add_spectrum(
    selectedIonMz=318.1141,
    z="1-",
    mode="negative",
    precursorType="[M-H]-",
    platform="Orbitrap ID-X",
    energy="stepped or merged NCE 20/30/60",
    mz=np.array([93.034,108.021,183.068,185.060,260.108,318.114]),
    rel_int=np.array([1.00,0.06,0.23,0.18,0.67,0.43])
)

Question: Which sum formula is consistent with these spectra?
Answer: C20H17NO3
Question: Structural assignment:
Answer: O=C(COc1ccccc1)Nc1ccc(Oc2ccccc2)cc1
Question: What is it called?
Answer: 2-phenoxy-N-(4-phenoxyphenyl)acetamide
